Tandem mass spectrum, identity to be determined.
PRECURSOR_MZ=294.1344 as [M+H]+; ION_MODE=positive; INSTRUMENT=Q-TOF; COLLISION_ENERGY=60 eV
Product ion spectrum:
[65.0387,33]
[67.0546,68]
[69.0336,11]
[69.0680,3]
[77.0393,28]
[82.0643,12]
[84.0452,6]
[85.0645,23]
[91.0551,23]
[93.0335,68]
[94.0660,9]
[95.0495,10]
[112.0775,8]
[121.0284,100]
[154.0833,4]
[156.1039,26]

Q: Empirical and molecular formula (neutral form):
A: C15H19NO5
Q: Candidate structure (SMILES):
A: O=C(O)c1ccc(OCCNC(=O)C2CCOCC2)cc1
Q: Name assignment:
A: 4-{2-[(oxan-4-yl)formamido]ethoxy}benzoic acid
